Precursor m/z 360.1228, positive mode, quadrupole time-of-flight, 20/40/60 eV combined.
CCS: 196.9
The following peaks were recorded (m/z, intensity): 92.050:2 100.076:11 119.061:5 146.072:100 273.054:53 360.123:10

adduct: [M+H]+
formula: C17H18ClN5O2
smiles: O=C(Nc1ccc2nc(CN3CCOCC3)[nH]c2c1)c1cc(Cl)c[nH]1
name: 4-chloro-N-{2-[(morpholin-4-yl)methyl]-1H-1,3-benzodiazol-6-yl}-1H-pyrrole-2-carboxamide
